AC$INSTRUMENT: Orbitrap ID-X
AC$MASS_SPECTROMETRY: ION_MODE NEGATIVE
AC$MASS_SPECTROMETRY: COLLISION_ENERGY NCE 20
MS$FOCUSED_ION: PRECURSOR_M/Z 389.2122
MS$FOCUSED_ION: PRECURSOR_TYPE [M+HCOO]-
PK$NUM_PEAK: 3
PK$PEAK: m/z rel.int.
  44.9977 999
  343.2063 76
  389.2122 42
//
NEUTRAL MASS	344.2134
FORMULA	C17H32N2O3S
SMILES	CCCCC1CCC(CNC(=O)NCC2CCS(=O)(=O)C2)CC1
